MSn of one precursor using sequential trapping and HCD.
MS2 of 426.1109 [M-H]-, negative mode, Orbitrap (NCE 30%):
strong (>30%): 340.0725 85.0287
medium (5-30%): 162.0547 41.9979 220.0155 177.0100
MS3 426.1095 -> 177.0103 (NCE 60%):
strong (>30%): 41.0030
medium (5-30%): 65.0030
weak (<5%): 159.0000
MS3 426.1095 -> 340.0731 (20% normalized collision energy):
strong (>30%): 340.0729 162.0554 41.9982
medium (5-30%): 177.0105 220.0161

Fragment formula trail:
C23H21ClNO5- -(C13H15NO4)-> C10H6ClO-
C23H21ClNO5- -(C4H6O2)-> C19H15ClNO3-
Q: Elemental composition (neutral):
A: C23H22ClNO5
Q: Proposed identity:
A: 2-[4-(2-{[5-(4-chlorophenyl)-2-furoyl]amino}ethyl)phenoxy]-2-methylpropanoic acid
Q: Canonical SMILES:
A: CC(C)(Oc1ccc(CCNC(=O)c2ccc(-c3ccc(Cl)cc3)o2)cc1)C(=O)O
